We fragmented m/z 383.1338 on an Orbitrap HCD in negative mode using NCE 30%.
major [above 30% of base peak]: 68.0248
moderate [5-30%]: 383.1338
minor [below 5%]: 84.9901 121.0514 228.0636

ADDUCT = [M-H]-
NEUTRAL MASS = 384.1409
CANDIDATE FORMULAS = C17H19F3N4O3 (+0.4 ppm), C17H27F3O2S2 (+1.6 ppm), C15H24N6O2S2 (+2.2 ppm), C14H26ClF5N2S (-3.8 ppm); 62 CHNOPSFCl formulas within 5 ppm
FORMULA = C17H19F3N4O3
SMILES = O=C(CCn1ccnn1)NC1(c2cccc(OC(F)(F)F)c2)CCOCC1
